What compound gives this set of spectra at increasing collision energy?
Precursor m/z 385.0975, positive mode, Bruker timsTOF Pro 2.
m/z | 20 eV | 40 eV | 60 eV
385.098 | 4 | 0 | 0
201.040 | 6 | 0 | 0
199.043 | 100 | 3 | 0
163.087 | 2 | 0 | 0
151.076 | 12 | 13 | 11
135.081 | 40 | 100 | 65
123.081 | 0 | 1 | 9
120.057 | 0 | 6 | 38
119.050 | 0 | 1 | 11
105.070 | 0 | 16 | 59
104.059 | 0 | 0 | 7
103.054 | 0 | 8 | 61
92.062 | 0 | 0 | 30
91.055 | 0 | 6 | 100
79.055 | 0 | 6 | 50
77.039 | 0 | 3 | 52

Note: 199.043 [C9H11O3S+] is the top peak at low CE, replaced by 91.055 [C7H7+] once the energy is high.
Adduct	[M+H]+
Formula	C18H16N4O4S
Smiles	COc1cc(C)c(S(=O)(=O)Nc2nnc(-c3cccc(C#N)c3)o2)cc1C
